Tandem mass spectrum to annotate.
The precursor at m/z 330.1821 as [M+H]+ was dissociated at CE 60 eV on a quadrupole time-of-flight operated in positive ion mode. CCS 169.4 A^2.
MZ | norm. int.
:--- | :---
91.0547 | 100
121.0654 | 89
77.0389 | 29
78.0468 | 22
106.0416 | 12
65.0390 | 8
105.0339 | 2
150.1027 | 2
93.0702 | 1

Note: [M+H]+ assumed; M = 330.1821 - 1.0073 = 329.1748 Da.
Formula: C18H23N3O3, +2.7 ppm, RDBE 9 (one of 35 candidates at 10 ppm).
Explaining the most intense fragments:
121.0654 C8H9O+, loss of C10H15N3O2
106.0416 C5H4N3+, loss of C13H20O3
91.0547 C7H7+, loss of C11H17N3O3; benzyl/tropylium
78.0468 C6H6+, loss of C12H18N3O3
77.0389 C6H5+, loss of C12H19N3O3; phenyl
65.0390 C5H5+, loss of C13H19N3O3
Q: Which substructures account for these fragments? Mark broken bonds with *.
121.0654 *Cc1cccc(OC)c1
91.0547 *Cc1cccc(*)c1
78.0468 *c1cccc(*)c1
77.0389 *c1cccc(*)c1
Compound: COc1cccc(COCC(=O)N2CCCC(c3ccn[nH]3)C2)c1; Formula: C18H23N3O3
